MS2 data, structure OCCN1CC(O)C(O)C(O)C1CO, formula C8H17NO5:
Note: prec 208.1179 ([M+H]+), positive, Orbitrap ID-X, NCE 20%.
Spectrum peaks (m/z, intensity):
mz: [208.1183,190.1076,146.0812,172.0970,74.0598,104.0704,86.0599,142.0863,112.0755,154.0863]
int: [1.000,0.330,0.208,0.073,0.037,0.030,0.028,0.028,0.022,0.021]
assignment: ["C8H18NO5+","C8H16NO4+","C6H12NO3+","C8H14NO3+","C3H8NO+","C4H10NO2+","C4H8NO+","C7H12NO2+","C6H10NO+","C8H12NO2+"]
